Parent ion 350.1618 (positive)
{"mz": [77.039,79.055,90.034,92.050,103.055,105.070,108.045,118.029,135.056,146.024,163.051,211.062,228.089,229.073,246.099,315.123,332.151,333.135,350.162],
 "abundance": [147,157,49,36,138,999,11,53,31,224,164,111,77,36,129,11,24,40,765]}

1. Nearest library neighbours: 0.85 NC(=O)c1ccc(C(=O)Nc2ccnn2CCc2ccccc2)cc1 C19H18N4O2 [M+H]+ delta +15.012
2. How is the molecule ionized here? [M+H]+
3. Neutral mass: 349.1539
4. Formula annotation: C19H19N5O2
5. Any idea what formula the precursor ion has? C19H20N5O2+
6. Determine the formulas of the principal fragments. 163.051 C8H7N2O2+; 146.024 C8H4NO2+; 105.070 C8H9+
7. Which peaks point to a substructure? 77.039 = phenyl
8. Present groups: amide; urea; benzene ring; pyrazole
9. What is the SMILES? NC(=O)Nc1cccc(C(=O)Nc2ccnn2CCc2ccccc2)c1
10. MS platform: Bruker timsTOF Pro 2
11. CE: 20/40/60 eV combined
12. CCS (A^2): 182.4
